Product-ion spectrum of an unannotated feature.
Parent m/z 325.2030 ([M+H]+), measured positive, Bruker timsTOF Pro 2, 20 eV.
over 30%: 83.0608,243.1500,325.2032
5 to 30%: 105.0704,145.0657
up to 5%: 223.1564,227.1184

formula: C19H24N4O
smiles: CN1CCN(C(=O)c2ccc3c(c2)CCC3)CC1c1nccn1C
